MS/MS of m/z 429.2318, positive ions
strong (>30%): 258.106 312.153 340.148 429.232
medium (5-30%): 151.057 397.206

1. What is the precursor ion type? [M+H]+
2. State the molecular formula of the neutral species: C23H32N4O2S
3. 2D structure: COCCCNC(=O)C1CCN(c2ccc(Sc3ccc(C(C)C)cc3)nn2)CC1
4. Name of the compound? N-(3-METHOXYPROPYL)-1-(6-{[4-(PROPAN-2-YL)PHENYL]SULFANYL}PYRIDAZIN-3-YL)PIPERIDINE-4-CARBOXAMIDE
5. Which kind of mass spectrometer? Orbitrap ID-X
6. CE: NCE 45
